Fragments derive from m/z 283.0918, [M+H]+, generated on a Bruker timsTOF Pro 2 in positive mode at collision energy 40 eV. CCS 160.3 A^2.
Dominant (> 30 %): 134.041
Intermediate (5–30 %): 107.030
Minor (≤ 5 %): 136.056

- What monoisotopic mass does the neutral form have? 282.0838
- Empirical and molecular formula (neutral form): C13H15FN2O2S
- Formula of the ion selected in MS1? C13H16FN2O2S+
- Identify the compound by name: 2-[(1,1-dioxo-1lambda6,4-thiazepan-4-yl)methyl]-5-fluorobenzonitrile
- SMILES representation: N#Cc1cc(F)ccc1CN1CCCS(=O)(=O)CC1
